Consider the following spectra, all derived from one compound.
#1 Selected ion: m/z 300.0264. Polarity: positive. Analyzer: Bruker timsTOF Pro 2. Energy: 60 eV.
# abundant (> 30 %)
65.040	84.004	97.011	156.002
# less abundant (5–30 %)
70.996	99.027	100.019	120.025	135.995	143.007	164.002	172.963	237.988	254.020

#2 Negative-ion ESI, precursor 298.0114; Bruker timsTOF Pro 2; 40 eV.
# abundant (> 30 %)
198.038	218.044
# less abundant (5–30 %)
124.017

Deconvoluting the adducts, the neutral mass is 299.0191 from 300.0264 as [M+H]+; 299.0187 from 298.0114 as [M-H]-.
Formula: C13H11ClFNO2S
Fragments: from the [M-H]- precursor, 218.044 C12H9FNS-, 198.038 C12H8NS-
Smiles: CC(C)(C(=O)O)c1csc(-c2c(F)cccc2Cl)n1
Name: 2-[2-(2-chloro-6-fluorophenyl)-1,3-thiazol-4-yl]-2-methylpropanoic acid
